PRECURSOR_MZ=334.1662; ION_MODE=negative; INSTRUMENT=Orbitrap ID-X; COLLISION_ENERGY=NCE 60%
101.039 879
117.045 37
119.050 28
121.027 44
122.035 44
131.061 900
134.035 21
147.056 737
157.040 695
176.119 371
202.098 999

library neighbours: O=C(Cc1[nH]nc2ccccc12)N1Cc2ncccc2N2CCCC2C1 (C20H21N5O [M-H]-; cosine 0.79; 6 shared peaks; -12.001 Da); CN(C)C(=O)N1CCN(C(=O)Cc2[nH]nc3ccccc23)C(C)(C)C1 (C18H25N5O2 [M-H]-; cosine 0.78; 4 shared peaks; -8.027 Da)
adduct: [M-H]-
formula: C19H21N5O
fragments: 202.098 C11H12N3O-, 157.040 C9H5N2O-, 131.061 C8H7N2-
smiles: C1CC2CC1C(c1cc(NC(=O)Cc3[nH]nc4ccccc34)n[nH]1)C2
